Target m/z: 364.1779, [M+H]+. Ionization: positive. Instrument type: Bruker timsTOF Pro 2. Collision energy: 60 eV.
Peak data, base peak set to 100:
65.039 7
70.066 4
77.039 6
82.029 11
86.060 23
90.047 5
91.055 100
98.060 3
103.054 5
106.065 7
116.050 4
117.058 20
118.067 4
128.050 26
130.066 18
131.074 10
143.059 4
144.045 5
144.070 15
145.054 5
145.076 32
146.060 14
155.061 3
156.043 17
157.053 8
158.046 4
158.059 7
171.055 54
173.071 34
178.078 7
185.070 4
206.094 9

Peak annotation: 117.058 C8H7N+; 91.055 C7H7+; 86.060 C4H8NO+. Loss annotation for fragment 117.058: C12H15N4O2. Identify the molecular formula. C20H21N5O2. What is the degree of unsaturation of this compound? 13. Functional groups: amide, benzene ring. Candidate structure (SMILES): CN(C)C(=O)Cn1cc(C(=O)Nc2ccccc2Cc2ccccc2)nn1.
